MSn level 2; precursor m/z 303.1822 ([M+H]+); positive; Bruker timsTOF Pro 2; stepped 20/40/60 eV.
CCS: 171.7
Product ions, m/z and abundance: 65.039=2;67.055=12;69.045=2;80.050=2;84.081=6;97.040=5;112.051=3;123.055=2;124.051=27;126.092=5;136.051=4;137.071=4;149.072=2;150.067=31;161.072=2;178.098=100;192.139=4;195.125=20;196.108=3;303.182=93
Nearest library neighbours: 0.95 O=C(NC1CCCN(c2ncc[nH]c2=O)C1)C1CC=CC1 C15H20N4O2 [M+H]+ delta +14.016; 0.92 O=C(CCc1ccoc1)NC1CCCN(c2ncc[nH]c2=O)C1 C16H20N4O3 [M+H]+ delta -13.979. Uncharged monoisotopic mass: 302.1743. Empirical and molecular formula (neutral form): C16H22N4O2. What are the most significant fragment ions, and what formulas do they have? 195.125 C9H15N4O+; 178.098 C9H12N3O+; 150.067 C7H8N3O+; 124.051 C5H6N3O+; 67.055 C5H7+. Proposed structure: O=C(CC1C=CCC1)NC1CCCN(c2ncc[nH]c2=O)C1. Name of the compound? 2-(cyclopent-2-en-1-yl)-N-[1-(3-oxo-3,4-dihydropyrazin-2-yl)piperidin-3-yl]acetamide.
